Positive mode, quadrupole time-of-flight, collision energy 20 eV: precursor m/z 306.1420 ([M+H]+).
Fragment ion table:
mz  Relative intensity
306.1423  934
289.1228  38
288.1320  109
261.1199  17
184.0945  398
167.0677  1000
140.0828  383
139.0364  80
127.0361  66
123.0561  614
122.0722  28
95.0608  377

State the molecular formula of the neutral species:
C16H17F2N3O
Predicted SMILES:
Cc1cc(CC(=O)NCC2(c3ccc(F)cc3F)CC2)n[nH]1
